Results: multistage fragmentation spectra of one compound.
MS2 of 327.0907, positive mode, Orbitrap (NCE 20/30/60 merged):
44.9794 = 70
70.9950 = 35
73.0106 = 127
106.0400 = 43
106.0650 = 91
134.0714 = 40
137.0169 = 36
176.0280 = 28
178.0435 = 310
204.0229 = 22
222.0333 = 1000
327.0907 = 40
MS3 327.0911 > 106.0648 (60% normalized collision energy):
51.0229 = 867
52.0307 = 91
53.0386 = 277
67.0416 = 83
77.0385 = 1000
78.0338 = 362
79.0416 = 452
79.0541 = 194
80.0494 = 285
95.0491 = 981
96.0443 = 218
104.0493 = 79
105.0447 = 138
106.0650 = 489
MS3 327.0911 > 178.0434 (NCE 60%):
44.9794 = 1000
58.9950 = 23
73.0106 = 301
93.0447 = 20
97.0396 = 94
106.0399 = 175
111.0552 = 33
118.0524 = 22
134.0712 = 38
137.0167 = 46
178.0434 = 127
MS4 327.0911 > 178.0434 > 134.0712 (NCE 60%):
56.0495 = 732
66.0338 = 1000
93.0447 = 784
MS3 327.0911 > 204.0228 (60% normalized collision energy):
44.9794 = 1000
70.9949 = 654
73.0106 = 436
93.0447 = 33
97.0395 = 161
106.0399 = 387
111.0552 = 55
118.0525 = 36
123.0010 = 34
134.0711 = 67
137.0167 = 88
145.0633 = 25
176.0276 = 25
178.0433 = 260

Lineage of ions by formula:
C16H15N4O2S+ -(C9H7N3O2S)-> C7H8N+
C16H15N4O2S+ -(C8H7NO2)-> C8H8N3S+ -(CS)-> C7H8N3+
C16H15N4O2S+ -(C7H9NO)-> C9H6N3OS+
Q: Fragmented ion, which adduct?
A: [M+H]+
Q: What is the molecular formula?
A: C16H14N4O2S
Q: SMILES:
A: Cc1nc(-c2ncccn2)sc1C(=O)OC(C)c1ccncc1
